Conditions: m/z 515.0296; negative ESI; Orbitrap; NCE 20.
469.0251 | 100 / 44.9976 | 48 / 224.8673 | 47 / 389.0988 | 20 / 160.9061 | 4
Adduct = [M+HCOO]-
Formula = C19H23BrN2O3S2
Fragments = 469.0251 C19H22BrN2O3S2-, 389.0988 C19H21N2O3S2-, 224.8673 C4H2BrO2S2-, 160.9061 C4H2BrS-
Rdbe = 9
Smiles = Cc1ccccc1CNC(=O)C1(C)CCN(S(=O)(=O)c2ccc(Br)s2)CC1
Name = 1-[(5-BROMOTHIOPHEN-2-YL)SULFONYL]-4-METHYL-N-[(2-METHYLPHENYL)METHYL]PIPERIDINE-4-CARBOXAMIDE
